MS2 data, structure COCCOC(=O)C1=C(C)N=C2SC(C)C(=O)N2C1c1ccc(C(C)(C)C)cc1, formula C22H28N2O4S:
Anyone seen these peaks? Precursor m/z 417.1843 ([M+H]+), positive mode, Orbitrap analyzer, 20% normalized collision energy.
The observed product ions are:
• 121.064/11
• 155.048/6
• 211.111/15
• 253.100/4
• 285.069/3 C15H13N2O2S+
• 341.131/16 C19H21N2O2S+
• 417.184/100 C22H29N2O4S+
